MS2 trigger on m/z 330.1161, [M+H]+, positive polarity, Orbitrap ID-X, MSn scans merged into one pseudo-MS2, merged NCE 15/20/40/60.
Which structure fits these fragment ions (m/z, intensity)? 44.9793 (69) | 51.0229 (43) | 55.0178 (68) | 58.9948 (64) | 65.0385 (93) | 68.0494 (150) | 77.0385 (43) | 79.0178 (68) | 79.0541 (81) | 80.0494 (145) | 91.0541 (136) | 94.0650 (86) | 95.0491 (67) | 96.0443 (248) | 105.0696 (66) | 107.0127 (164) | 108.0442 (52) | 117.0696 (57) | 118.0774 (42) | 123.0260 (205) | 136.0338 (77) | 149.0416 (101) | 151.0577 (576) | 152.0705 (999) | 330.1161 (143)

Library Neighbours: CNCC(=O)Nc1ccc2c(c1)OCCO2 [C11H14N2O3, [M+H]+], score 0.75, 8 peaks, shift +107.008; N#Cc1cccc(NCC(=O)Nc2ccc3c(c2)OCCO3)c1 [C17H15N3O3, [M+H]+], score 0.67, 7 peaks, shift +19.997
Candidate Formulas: C12H18F3NO6 (+0.6 ppm), C18H19NO3S (+0.8 ppm), C8H17F2N7O3S (+2.0 ppm), C18H17ClFN3 (-2.1 ppm); 28 CHNOPSFCl formulas within 5 ppm
Formula: C18H19NO3S
Smiles: Cc1ccc(SC(C)C(=O)Nc2ccc3c(c2)OCCO3)cc1
